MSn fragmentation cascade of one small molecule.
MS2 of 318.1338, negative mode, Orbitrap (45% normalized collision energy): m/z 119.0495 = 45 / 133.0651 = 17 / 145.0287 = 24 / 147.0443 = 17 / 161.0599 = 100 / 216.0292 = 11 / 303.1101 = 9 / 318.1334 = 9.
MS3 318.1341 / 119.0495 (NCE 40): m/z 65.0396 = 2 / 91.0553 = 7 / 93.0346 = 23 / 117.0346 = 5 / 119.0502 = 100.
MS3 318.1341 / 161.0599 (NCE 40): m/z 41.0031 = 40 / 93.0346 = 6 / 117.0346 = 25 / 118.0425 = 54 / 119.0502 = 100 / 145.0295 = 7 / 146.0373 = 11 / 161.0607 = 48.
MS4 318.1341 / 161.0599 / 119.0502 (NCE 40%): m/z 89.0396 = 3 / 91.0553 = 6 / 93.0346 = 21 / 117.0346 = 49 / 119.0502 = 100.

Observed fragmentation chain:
C17H20NO5-, minus C9H13NO4 gives C8H7O-
C17H20NO5-, minus C7H11NO3 gives C10H9O2-, minus C2H2O gives C8H7O-
- Note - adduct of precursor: [M-H]-
- Formula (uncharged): C17H21NO5
- Inferred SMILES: CCOCCCN1C(=O)C(O)=C(C(C)=O)C1c1ccc(O)cc1
